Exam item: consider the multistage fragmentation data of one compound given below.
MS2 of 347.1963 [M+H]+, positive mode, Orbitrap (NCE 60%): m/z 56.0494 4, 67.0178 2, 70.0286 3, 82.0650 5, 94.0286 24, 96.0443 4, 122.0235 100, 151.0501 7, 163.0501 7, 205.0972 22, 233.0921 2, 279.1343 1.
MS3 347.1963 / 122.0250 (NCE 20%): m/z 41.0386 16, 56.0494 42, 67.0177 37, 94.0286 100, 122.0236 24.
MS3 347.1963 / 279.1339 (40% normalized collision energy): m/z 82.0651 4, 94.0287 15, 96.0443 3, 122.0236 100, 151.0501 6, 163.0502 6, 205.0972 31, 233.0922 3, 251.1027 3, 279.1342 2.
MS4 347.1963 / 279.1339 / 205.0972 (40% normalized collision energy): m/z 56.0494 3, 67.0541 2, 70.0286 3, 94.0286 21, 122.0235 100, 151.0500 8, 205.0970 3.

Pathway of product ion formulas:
C19H27N2O4+, minus C5H8 gives C14H19N2O4+, minus C3H6O2 gives C11H13N2O2+
{"formula": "C19H26N2O4", "smiles": "CCOC(=O)C1CCN(C(=O)c2ccnc(OC3CCCC3)c2)CC1"}
